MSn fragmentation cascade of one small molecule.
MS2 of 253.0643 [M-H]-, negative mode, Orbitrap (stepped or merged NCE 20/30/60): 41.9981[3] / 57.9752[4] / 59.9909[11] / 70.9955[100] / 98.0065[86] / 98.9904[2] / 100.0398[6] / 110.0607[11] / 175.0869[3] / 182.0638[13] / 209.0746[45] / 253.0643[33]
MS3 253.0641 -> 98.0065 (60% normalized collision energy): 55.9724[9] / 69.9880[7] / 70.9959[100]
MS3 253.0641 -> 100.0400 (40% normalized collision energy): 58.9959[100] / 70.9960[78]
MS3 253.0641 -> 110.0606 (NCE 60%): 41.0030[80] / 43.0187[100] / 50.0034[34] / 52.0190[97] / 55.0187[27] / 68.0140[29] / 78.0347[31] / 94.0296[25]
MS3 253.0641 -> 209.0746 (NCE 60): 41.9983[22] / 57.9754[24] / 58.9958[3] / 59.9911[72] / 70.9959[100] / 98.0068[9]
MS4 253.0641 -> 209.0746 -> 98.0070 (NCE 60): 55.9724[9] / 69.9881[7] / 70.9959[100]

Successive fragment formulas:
C11H13N2O3S- -(C7H9NO3)-> C4H4NS-
C11H13N2O3S- -(C7H7NOS)-> C4H6NO2-
C11H13N2O3S- -(C5H5NO2S)-> C6H8NO-
C11H13N2O3S- -(CO2)-> C10H13N2OS- -(C6H9NO)-> C4H4NS-
formula	C11H14N2O3S
smiles	Cc1ncsc1C(=O)N1CCCCC1C(=O)O
